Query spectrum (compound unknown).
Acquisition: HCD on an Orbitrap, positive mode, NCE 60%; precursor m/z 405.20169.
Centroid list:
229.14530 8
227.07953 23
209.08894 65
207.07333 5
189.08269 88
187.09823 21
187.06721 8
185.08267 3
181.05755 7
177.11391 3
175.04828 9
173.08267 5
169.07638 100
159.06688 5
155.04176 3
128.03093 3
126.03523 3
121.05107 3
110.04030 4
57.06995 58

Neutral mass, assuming [M+H]+: 405.20169 - 1.0073 = 404.1944 Da.
There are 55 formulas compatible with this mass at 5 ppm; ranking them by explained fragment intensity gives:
C20H23F3N6 +1.9 ppm, 99%
C22H29FN2O2S +2.6 ppm, 80%
C17H24F4N6O -0.9 ppm, 74%
C17H25ClN10 -2.0 ppm, 56%
C13H32N4O8S +0.8 ppm, 52%
m/z 227.07953 unexplained by C22H29FN2O2S; explained by C20H23F3N6 as C11H10F3N2+.
C20H23F3N6 is favoured by the fragmentation data (+1.9 ppm; RDBE 11).
Main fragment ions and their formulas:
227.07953 C11H10F3N2+, loss of C9H14N4
209.08894 C11H11F2N2+, loss of C9H13FN4
189.08269 C11H10FN2+, loss of C9H14F2N4
187.09823 C10H11N4+, loss of C10H13F3N2
57.06995 C4H9+, loss of C16H15F3N6; butyl cation
Fragment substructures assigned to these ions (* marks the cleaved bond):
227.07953 *C1CCN(c2ncccc2C(F)(F)F)CC1
187.09823 *C(*)c1nnc2ccc(C(C)(C)C)nn12
57.06995 *C(C)(C)C
Taken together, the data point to CC(C)(C)c1ccc2nnc(C3CCN(c4ncccc4C(F)(F)F)CC3)n2n1 (C20H23F3N6).
